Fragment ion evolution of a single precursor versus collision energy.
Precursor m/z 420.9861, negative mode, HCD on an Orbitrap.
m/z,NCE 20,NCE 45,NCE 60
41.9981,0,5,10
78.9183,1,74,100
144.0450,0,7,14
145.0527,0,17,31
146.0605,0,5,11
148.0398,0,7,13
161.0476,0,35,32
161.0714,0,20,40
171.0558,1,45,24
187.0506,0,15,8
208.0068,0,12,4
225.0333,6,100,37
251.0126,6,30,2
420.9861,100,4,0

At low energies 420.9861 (C17H14BrN2O4S-) dominates the spectrum; 78.9183 (Br-) does so at high energies.
Precursor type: [M-H]-. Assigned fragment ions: 251.0126 C10H7N2O4S-; 225.0333 C9H9N2O3S-; 208.0068 C9H6NO3S-; 146.0605 C9H8NO-; 145.0527 C9H7NO-; 144.0450 C9H6NO-; 78.9183 Br-. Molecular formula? C17H15BrN2O4S. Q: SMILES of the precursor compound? c12cc(S(=O)(=O)NC(=O)Cc3ccc(Br)cc3)ccc1NC(=O)CC2.
